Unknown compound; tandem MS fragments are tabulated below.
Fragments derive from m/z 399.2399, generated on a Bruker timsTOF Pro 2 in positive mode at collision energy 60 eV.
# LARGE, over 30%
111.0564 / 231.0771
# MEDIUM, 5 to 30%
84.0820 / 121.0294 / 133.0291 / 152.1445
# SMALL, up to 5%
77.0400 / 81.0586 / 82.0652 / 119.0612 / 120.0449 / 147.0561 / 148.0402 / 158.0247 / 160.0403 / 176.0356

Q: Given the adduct [M+H]+, what is the neutral mass? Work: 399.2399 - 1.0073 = 398.2326 Da.
60 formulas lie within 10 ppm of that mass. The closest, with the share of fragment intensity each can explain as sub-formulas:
C15H30N10OS +0.4 ppm, 100%
C22H30N4O3 +2.1 ppm, 100%
C17H31ClN8O +4.2 ppm, 100%
C16H31N8O2P +4.7 ppm, 99%
Coverage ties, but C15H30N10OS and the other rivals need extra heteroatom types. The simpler C22H30N4O3 is right (+2.1 ppm; RDBE 10).
Product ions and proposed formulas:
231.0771 C12H11N2O3+, loss of C10H20N2
152.1445 C10H18N+, loss of C12H13N3O3
133.0291 C8H5O2+, loss of C14H26N4O
121.0294 C7H5O2+, loss of C15H26N4O
111.0564 C5H7N2O+, loss of C17H24N2O2
Suggested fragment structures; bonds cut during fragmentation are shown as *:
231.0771 *C(=O)c1ccc(OCc2noc(CC)n2)cc1
152.1445 *C1CCN(C2CCCC2)CC1
133.0291 *COc1ccc(C(*)=O)cc1
121.0294 *Oc1ccc(C(*)=O)cc1
The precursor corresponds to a C22H30N4O3 species with structure C(=O)(NC1CCN(C2CCCC2)CC1)c1ccc(OCc2noc(CC)n2)cc1.
